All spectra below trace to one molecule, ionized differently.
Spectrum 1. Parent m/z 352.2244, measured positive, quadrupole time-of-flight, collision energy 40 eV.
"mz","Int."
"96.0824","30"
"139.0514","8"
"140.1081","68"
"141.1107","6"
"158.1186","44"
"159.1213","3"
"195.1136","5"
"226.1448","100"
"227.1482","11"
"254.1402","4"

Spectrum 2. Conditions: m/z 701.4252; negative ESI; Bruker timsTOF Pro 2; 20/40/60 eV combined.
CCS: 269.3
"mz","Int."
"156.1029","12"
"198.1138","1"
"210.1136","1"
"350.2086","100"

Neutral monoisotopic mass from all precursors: 351.2171 from 352.2244 as [M+H]+, 351.2162 from 701.4252 as [2M-H]-.
- Which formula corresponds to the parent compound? C18H29N3O4
- Which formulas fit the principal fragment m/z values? from the [M+H]+ precursor, 226.1448 C12H20NO3+; 158.1186 C8H16NO2+; 140.1081 C8H14NO+; 139.0514 C6H7N2O2+; 96.0824 C6H10N+
- Elucidated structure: CC(C)(C)c1noc(CCCC(=O)N2CCCC(CCC(=O)O)C2)n1
- Which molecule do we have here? 3-{1-[4-(3-tert-butyl-1,2,4-oxadiazol-5-yl)butanoyl]piperidin-3-yl}propanoic acid
